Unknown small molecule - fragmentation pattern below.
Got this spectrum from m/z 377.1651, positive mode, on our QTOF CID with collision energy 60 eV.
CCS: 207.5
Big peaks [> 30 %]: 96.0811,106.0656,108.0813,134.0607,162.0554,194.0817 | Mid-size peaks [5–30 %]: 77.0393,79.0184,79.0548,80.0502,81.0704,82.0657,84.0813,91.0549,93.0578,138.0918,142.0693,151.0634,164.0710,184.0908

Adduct [M+H]+ -> M = 377.1651 - 1.0073 = 376.1578 Da
Elemental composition C18H24N4O3S (+2.4 ppm, RDBE 9), picked from 98 formulas within 10 ppm.
Top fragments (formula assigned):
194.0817 C10H12NO3+, loss of C8H13N3S
162.0554 C9H8NO2+, loss of C9H17N3OS
134.0607 C8H8NO+, loss of C10H17N3O2S
108.0813 C7H10N+, loss of C11H15N3O3S
106.0656 C7H8N+, loss of C11H17N3O3S
Which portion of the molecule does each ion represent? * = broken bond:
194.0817 *C(=O)c1[nH]c(CC)c(C(=O)OC)c1C
162.0554 *C(=O)c1[nH]c(CC)c(C(*)=O)c1C
108.0813 *c1[nH]c(CC)c(*)c1C
106.0656 *c1[nH]c(CC)c(*)c1C
Assigned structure CCc1[nH]c(C(=O)Nc2ncc(C3CCNCC3)s2)c(C)c1C(=O)OC; molecular formula C18H24N4O3S.
